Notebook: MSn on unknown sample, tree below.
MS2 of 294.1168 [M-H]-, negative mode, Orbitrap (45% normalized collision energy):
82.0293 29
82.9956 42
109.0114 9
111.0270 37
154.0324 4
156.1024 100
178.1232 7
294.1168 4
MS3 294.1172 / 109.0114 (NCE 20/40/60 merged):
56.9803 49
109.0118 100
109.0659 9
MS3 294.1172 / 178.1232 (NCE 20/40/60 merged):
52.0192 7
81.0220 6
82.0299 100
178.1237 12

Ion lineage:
C15H20NO3S-, minus C9H15NO3 gives C6H5S-
C15H20NO3S-, minus C4H4O2S gives C11H16NO-
Formula: C15H21NO3S
Smiles: O=C(O)CCC1CCN(C(=O)CCc2cccs2)CC1
